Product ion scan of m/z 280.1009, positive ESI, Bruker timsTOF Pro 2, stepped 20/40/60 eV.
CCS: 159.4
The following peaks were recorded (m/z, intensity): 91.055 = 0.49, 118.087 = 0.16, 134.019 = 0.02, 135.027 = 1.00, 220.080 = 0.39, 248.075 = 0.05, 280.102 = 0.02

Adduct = [M+H]+
Formula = C14H17NO3S
Smiles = COC(=O)C(C)(C)NC(=O)C1Cc2ccccc2S1
